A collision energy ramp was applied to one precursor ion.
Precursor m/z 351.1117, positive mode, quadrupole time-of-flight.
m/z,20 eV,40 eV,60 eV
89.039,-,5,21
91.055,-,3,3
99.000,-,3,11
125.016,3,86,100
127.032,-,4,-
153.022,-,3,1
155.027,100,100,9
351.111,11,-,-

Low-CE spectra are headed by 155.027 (C8H8ClO+); high-CE spectra are headed by 125.016 (C7H6Cl+).
adduct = [M+H]+
formula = C17H19ClN2O4
smiles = COc1cc(Cl)ccc1Cn1cc(C2OCCCC2C(=O)O)cn1
